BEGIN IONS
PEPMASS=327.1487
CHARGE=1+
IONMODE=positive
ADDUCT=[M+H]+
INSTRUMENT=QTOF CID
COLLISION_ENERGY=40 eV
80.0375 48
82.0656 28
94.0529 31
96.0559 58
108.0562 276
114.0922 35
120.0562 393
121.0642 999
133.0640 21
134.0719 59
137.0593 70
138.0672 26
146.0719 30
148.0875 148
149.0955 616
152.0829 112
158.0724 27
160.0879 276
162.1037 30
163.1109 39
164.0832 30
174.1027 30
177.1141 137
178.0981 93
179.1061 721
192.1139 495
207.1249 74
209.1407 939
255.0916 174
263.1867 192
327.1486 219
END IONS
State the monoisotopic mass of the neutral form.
326.1413
Write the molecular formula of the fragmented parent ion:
C14H23N4O3S+
Annotated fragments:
209.1407 C10H17N4O+, 192.1139 C10H14N3O+, 160.0879 C9H10N3+, 120.0562 C6H6N3+, 108.0562 C5H6N3+
Ion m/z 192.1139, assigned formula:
C10H14N3O+
Loss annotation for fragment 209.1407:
C4H6O2S
Molecular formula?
C14H22N4O3S
Degrees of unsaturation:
6
Groups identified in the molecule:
methoxy; aniline nitrogen; sulfonamide; pyrrolidine; pyrimidine
Compound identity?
1-cyclopropyl-N-{[(2R,4R)-4-methoxy-1-(pyrimidin-4-yl)pyrrolidin-2-yl]methyl}methanesulfonamide
SMILES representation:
COC1CC(CNS(=O)(=O)CC2CC2)N(c2ccncn2)C1
